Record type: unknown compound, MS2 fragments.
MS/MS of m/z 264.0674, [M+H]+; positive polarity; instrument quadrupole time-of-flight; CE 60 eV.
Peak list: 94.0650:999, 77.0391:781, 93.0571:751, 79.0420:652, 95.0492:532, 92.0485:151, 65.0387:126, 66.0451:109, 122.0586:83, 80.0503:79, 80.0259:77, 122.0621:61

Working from [M+H]+: M = 264.0674 - 1.0073 = 263.0601 Da.
26 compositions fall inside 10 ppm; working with C13H13NO3S (-5.7 ppm; RDBE 8).
Interpretation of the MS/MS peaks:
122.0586 C7H8NO+, loss of C6H6O2S
95.0492 C6H7O+, loss of C7H7NO2S
94.0650 C6H8N+, loss of C7H6O3S
93.0571 C6H7N+, loss of C7H7O3S
92.0485 C6H6N+, loss of C7H8O3S
79.0420 C5H5N+, loss of C8H9O3S
77.0391 C6H5+, loss of C7H9NO3S; phenyl
66.0451 C5H6+, loss of C8H8NO3S
65.0387 C5H5+, loss of C8H9NO3S
Candidate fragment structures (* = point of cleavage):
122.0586 *Nc1cccc(OC)c1
95.0492 *Oc1cccc(*)c1
94.0650 *Nc1cccc(*)c1
93.0571 *Nc1cccc(*)c1
Compound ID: N-(3-methoxyphenyl)benzenesulfonamide; molecular formula C13H13NO3S; SMILES COc1cccc(NS(=O)(=O)c2ccccc2)c1
Exact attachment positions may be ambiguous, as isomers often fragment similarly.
